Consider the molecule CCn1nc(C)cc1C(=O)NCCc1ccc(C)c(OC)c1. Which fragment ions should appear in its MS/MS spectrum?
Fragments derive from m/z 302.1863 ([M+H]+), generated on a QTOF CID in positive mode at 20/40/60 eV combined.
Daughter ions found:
302.1872 / 999;
109.0400 / 500;
149.0967 / 384;
137.0717 / 256;
91.0547 / 144;
119.0862 / 120;
274.1562 / 85;
117.0706 / 81;
134.0730 / 78;
111.0922 / 56;
115.0548 / 43;
256.1454 / 24
